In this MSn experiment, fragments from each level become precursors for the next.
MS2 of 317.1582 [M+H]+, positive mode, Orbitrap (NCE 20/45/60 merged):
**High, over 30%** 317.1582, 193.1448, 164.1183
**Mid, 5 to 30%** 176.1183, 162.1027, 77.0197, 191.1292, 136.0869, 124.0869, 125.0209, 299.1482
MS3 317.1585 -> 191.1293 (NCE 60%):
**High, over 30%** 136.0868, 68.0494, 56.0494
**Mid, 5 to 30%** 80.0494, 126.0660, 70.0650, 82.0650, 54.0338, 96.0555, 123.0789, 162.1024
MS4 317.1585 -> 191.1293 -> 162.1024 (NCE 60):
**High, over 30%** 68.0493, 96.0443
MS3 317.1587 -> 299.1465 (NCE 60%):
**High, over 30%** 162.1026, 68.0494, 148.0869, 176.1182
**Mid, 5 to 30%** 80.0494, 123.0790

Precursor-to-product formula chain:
C14H20F3N4O+ -(C4H5F3O)-> C10H15N4+ -(CH3N)-> C9H12N3+
C14H20F3N4O+ -(H2O)-> C14H18F3N4+
Formula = C14H19F3N4O
Smiles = O=C(CCC(F)(F)F)N1CCCC(c2n[nH]c(C3CC3)n2)C1
